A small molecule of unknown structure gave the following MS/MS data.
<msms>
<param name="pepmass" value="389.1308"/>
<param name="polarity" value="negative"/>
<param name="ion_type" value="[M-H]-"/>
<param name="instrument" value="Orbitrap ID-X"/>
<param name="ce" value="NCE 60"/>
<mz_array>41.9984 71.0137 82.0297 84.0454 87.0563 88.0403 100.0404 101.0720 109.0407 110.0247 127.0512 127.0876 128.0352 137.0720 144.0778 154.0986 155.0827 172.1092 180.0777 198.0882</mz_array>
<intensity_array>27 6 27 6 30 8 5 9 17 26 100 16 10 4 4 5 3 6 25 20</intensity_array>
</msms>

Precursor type [M-H]-; M(neutral) = 389.1308 + 1.0073 = 390.1381 Da.
Candidates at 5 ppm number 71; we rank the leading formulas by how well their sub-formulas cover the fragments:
C14H21F2N6O3P 0.0 ppm, 100%
C13H17F3N8O3 +1.3 ppm, 100%
C14H22N4O9 -1.5 ppm, 100%
C10H18F4N8O4 -1.6 ppm, 100%
C15H23FN4O5S +1.9 ppm, 100%
Tie-break: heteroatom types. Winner C14H22N4O9 (-1.5 ppm, RDBE 6); runner-up C13H17F3N8O3 needs more element kinds.
Fragments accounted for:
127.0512 C5H7N2O2-, loss of C9H14N2O7
110.0247 C5H4NO2-, loss of C9H17N3O7
87.0563 C3H7N2O-, loss of C11H14N2O8
82.0297 C4H4NO-, loss of C10H17N3O8
41.9984 CNO-, loss of C13H21N3O8; cyanate
Substructures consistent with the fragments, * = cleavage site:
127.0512 *C(=O)C(*)NC(=O)C(C)N
87.0563 *NC(=O)C(C)N
We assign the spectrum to Epitalon, formula C14H22N4O9, SMILES CC(N)C(=O)NC(CCC(=O)O)C(=O)NC(CC(=O)O)C(=O)NCC(=O)O.
